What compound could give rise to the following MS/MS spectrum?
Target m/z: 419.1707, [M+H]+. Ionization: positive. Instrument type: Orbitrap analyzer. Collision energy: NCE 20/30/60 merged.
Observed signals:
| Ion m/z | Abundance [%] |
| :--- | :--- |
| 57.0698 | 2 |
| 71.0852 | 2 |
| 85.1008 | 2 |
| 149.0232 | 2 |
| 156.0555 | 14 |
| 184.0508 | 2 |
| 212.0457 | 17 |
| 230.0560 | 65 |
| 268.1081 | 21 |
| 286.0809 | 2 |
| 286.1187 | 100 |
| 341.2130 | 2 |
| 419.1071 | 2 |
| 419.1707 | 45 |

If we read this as [M+H]+, the neutral should be 419.1707 - 1.0073 = 418.1634 Da.
We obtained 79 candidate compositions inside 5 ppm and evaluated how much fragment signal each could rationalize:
C18H23ClN8O2 +0.4 ppm, 99%
C17H23N8O3P +0.8 ppm, 99%
C23H22N4O4 -1.6 ppm, 99%
C16H19FN10O3 +2.1 ppm, 99%
Tie-break: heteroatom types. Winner C23H22N4O4 (-1.6 ppm, RDBE 15); runner-up C18H23ClN8O2 needs more element kinds.
Assigned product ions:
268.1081 C15H14N3O2+, loss of C8H9NO2
212.0457 C11H6N3O2+, loss of C12H17NO2
156.0555 C9H6N3+, loss of C14H17NO4
Name: N-(2,3-DIHYDRO-1,4-BENZODIOXIN-6-YL)-5-(2-METHYLPROPYL)-4-OXO-4H,5H-PYRAZOLO[1,5-A]QUINOXALINE-2-CARBOXAMIDE; Formula: C23H22N4O4; SMILES: CC(C)Cn1c(=O)c2cc(C(=O)Nc3ccc4c(c3)OCCO4)nn2c2ccccc21
